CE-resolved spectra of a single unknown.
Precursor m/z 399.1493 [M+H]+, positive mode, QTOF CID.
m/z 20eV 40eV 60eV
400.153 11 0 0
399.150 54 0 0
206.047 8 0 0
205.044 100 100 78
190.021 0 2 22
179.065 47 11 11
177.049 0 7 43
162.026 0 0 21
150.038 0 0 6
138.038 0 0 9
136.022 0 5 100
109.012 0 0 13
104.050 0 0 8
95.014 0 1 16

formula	C20H22N4O3S
smiles	Cc1nc(-c2cc(C(=O)NC3CCN(C(=O)c4ccco4)CC3)n(C)c2)cs1
name	N-[1-(furan-2-carbonyl)piperidin-4-yl]-1-methyl-4-(2-methyl-1,3-thiazol-4-yl)-1H-pyrrole-2-carboxamide
